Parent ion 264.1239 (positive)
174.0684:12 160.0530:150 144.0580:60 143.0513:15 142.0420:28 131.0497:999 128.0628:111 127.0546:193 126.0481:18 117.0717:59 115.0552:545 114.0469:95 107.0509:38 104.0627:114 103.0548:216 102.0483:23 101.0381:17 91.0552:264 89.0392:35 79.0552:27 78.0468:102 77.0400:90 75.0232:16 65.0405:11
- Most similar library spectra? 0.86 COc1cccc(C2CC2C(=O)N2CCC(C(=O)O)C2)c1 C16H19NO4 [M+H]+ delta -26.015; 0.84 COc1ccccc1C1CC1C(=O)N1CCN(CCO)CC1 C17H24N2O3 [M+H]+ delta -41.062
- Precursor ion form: [M+H]+
- What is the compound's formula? C14H17NO4
- Peak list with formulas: 131.0497 C9H7O+, 127.0546 C10H7+, 115.0552 C9H7+, 103.0548 C8H7+, 91.0552 C7H7+
- For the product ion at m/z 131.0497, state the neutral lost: C5H11NO3
- Sum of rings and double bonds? 7
- Functional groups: carboxylic acid; amide; methoxy; benzene ring
- Any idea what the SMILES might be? COc1ccccc1C1CC1C(=O)NC(C)C(=O)O
- Instrument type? Bruker timsTOF Pro 2
- Which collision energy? 60 eV
- Collision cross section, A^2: 230.7
